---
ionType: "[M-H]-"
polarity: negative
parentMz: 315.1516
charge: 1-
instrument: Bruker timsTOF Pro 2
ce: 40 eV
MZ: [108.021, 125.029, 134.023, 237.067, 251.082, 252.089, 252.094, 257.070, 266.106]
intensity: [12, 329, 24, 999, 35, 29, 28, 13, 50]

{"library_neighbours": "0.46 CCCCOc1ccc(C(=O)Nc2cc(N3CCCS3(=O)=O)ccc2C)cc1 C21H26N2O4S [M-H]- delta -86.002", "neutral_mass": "316.1587", "formula": "C18H21FN2O2", "precursor_ion": "C18H20FN2O2-", "smiles": "CCCN(CC)c1ccc(C(=O)Nc2ccc(O)cc2F)cc1"}
